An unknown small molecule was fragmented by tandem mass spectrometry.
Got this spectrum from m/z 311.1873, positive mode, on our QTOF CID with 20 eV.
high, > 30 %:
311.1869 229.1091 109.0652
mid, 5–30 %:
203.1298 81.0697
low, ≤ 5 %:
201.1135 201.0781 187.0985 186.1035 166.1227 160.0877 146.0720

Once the [M+H-H2O]+ adduct is accounted for, M = 311.1873 + 17.0033 = 328.1906 Da.
Accurate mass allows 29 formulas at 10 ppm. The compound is C18H24N4O2 (+2.0 ppm, 9 rings plus double bonds).
Fragments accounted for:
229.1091 C12H13N4O+, loss of C6H10
203.1298 C11H15N4+, loss of C7H8O
201.1135 C11H13N4+, loss of C7H10O
201.0781 C10H9N4O+, loss of C8H14
160.0877 C9H10N3+, loss of C9H13NO
109.0652 C7H9O+, loss of C11H14N4
81.0697 C6H9+, loss of C12H14N4O
Substructures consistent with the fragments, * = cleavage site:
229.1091 *C(=O)N1CCCN(c2ncccc2C#N)CC1
203.1298 *N1CCCN(c2ncccc2C#N)CC1
201.1135 *N1CCCN(c2ncccc2C#N)CC1
109.0652 *C(=O)CC(*)(C)C1CC1
Note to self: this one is CC(O)(CC(=O)N1CCCN(c2ncccc2C#N)CC1)C1CC1, C18H24N4O2.
